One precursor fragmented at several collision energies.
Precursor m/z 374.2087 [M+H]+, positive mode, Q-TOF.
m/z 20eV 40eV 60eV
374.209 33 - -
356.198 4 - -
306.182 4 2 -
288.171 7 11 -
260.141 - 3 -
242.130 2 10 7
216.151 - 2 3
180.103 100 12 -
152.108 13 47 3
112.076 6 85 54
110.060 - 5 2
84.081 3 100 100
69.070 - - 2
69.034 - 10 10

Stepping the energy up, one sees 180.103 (C10H14NO2+) lose its lead to 84.081 (C5H10N+).
Q: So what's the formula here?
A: C20H27N3O4
Q: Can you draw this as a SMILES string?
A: c1ccc(NC(=O)C2CCCN(C(=O)C3CC3)C2)c(C)c1NC(=O)OCC
Q: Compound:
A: ethyl N-[3-(1-cyclopropanecarbonylpiperidine-3-amido)-2-methylphenyl]carbamate
